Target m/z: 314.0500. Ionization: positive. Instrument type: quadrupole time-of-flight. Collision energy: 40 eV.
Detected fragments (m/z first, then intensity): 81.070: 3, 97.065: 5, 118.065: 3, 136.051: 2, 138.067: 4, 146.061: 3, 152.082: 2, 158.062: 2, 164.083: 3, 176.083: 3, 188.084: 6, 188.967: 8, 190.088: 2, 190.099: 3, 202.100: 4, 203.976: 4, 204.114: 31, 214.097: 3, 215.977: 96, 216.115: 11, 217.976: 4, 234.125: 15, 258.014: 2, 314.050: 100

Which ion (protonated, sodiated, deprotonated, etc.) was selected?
[M+H]+
Monoisotopic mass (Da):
313.0426
Formula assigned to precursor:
C12H17BrN3O2+
What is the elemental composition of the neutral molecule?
C12H16BrN3O2
Rings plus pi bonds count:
6
functional_groups:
aniline nitrogen, pyrrolidine, aryl bromide
Annotated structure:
Cn1ncc(N2CCC3(CCOC3)C2)c(Br)c1=O
